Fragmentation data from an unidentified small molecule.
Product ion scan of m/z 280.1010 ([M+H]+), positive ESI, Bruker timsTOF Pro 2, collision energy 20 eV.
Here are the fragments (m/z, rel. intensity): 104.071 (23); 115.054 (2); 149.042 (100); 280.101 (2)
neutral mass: 279.0929
precursor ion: C14H18NO3S+
formula: C14H17NO3S
rdbe: 7
groups: carboxylic acid, amide, thioether, benzene ring
smiles: CC(C(=O)O)N(C)C(=O)C1SCCc2ccccc21
